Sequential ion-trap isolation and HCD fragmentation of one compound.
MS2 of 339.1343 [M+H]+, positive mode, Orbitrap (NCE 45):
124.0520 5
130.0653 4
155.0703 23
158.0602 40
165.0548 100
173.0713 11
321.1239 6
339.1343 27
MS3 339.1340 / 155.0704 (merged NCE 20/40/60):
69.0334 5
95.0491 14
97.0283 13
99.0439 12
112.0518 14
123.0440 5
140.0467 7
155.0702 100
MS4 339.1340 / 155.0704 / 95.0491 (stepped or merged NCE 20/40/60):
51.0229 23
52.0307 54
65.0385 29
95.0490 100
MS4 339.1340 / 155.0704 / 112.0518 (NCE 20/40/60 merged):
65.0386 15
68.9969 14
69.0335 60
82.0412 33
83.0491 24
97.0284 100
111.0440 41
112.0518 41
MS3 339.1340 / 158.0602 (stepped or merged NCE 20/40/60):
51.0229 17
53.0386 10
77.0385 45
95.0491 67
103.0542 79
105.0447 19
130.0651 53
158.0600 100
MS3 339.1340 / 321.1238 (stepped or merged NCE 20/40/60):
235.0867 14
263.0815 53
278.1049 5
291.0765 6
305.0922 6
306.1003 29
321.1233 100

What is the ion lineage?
C19H19N2O4+, minus C9H11NO3 gives C10H8NO+
C19H19N2O4+, minus H2O gives C19H17N2O3+
Q: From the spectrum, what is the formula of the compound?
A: C19H18N2O4
Q: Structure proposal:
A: COc1cc(OC)cc(C(=O)NCc2cncc(-c3ccco3)c2)c1
